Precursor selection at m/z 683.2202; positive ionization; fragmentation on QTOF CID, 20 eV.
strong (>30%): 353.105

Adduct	[2M+Na]+
Formula	C16H18N4O2S
